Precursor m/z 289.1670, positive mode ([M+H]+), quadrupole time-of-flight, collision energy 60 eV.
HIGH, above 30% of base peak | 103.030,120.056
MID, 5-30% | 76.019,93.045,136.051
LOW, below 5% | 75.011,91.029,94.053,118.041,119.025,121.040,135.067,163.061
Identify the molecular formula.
C15H20N4O2
Give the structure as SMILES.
CC(C)CNc1ccc(-c2noc(C3CCCO3)n2)cn1
Identity:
N-(2-methylpropyl)-5-{5-[(2S)-oxolan-2-yl]-1,2,4-oxadiazol-3-yl}pyridin-2-amine
